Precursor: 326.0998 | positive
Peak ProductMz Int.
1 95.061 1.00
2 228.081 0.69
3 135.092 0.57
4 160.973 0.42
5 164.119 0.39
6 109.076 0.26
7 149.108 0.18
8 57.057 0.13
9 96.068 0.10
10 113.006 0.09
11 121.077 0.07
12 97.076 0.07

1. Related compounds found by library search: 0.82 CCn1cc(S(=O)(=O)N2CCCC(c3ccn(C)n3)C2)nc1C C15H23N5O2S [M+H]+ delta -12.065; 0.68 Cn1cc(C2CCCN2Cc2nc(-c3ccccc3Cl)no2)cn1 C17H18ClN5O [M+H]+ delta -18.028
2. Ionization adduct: [M+H]+
3. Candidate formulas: C14H19N3O2S2 (+2.0 ppm), C11H15ClF3N5O (+2.5 ppm), C13H21ClFNO3S (+3.2 ppm), C19H13F2NO2 (+3.3 ppm); 34 CHNOPSFCl formulas within 5 ppm
4. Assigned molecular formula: C14H19N3O2S2
5. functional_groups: sulfonamide; piperidine; thiophene; pyrazole
6. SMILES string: Cc1ccc(S(=O)(=O)N2CCCC(c3ccn(C)n3)C2)s1
7. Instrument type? Orbitrap ID-X
8. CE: NCE 45%
